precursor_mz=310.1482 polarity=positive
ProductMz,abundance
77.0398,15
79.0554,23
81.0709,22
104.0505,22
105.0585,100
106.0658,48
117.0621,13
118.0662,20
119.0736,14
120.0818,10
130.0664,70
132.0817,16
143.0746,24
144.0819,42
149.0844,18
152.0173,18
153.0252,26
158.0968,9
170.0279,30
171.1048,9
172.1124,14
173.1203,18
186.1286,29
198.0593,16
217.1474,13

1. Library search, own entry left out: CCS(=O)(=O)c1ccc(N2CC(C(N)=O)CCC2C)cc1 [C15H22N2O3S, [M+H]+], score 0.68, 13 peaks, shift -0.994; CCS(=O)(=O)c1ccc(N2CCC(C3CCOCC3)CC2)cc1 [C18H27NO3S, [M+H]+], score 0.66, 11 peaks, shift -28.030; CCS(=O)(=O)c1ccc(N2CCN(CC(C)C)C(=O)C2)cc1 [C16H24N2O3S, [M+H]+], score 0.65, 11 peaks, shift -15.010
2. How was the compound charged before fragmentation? [M+H]+
3. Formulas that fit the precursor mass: C13H24FNO4S (-0.3 ppm), C14H17F2N5O (+2.6 ppm), C16H23NO3S (+3.4 ppm), C13H19N5O4 (-9.0 ppm); 24 CHNOPSFCl formulas within 10 ppm
4. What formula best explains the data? C16H23NO3S
5. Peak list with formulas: 186.1286 C13H16N+; 170.0279 C7H8NO2S+; 153.0252 C7H7NOS+; 144.0819 C10H10N+; 143.0746 C10H9N+; 130.0664 C9H8N+; 106.0658 C7H8N+; 105.0585 C7H7N+
6. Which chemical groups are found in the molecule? sulfone, aniline nitrogen, benzene ring, morpholine
7. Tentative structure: CCS(=O)(=O)c1ccc(N2CCOC3(CCCC3)C2)cc1
8. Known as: 9-[4-(ethanesulfonyl)phenyl]-6-oxa-9-azaspiro[4.5]decane
9. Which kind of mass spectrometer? Bruker timsTOF Pro 2
10. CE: 60 eV
11. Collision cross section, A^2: 178.9
